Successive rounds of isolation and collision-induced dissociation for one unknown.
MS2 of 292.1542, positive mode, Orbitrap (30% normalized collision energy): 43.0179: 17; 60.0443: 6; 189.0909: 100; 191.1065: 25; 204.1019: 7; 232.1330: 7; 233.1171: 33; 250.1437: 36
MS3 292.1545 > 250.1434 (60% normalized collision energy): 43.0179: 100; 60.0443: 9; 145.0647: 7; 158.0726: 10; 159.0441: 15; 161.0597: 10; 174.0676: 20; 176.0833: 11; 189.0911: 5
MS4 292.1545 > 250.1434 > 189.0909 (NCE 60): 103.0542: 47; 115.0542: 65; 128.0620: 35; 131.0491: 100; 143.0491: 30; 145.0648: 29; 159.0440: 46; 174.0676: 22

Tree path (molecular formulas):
C16H22NO4+ -(C2H2O)-> C14H20NO3+ -(C2H7NO)-> C12H13O2+
{"adduct": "[M+H]+", "formula": "C16H21NO4", "smiles": "COc1ccc(OC)c2c1CCC(NC(C)=O)(C(C)=O)C2"}
